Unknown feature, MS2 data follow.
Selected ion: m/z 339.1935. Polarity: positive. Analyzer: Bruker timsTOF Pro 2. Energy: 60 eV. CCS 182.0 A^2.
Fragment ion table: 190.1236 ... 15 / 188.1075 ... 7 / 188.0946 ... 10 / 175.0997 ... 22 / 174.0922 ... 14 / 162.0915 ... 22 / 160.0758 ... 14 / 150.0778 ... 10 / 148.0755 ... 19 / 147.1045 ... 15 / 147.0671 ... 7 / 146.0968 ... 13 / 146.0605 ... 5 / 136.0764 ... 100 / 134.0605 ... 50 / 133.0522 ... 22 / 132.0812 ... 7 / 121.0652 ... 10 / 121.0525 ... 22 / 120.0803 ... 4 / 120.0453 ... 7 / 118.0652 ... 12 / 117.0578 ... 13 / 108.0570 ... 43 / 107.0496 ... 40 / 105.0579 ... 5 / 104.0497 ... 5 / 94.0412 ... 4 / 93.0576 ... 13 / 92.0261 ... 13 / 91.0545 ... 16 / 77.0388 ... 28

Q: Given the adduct [M+H]+, what is the neutral mass? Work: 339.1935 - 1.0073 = 338.1862 Da.
Of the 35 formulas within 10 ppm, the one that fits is C18H22N6O (+2.1 ppm, RDBE 11).
Assigned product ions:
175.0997 C9H11N4+, loss of C9H12N2O
162.0915 C10H12NO+, loss of C8H11N5
148.0755 C9H10NO+, loss of C9H13N5
136.0764 C8H10NO+, loss of C10H13N5
134.0605 C8H8NO+, loss of C10H15N5
133.0522 C6H5N4+, loss of C12H18N2O
121.0525 C5H5N4+, loss of C13H18N2O
107.0496 C7H7O+, loss of C11H16N6
77.0388 C6H5+, loss of C12H18N6O; phenyl
Fragmentation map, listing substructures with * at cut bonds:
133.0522 *c1ncnc2c1cnn2C
121.0525 *c1ncnc2c1cnn2*
107.0496 *c1cccc(OC)c1
77.0388 *c1cccc(*)c1
Solution: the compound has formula C18H22N6O and SMILES c1ccc(N2CCC(Nc3ncnc4c3cnn4C)CC2)cc1OC.
